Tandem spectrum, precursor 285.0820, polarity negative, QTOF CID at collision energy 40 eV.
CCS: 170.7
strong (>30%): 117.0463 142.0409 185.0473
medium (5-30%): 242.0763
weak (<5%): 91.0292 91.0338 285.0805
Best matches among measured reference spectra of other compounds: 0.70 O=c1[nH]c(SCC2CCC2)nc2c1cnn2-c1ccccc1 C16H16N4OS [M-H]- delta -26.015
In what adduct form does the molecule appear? [M-H]-
Which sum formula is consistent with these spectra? C14H14N4OS
Sum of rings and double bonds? 10
Functional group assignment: amide; pyridine; imidazole; thiazole
SMILES: CCc1nc(NC(=O)c2ccc3nccn3c2)sc1C
